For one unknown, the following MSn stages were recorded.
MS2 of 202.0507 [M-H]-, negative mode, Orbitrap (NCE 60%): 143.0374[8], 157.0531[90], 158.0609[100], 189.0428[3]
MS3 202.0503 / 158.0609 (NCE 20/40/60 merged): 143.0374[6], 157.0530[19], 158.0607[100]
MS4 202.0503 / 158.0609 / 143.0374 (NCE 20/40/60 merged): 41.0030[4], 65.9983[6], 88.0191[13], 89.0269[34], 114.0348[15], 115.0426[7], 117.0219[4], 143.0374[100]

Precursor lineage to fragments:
C11H8NO3-, minus CO2 gives C10H8NO-, minus CH3 gives C9H5NO-
1. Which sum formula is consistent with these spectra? C11H9NO3
2. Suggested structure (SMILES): Cc1cccc2c(=O)c(C(=O)O)c[nH]c12
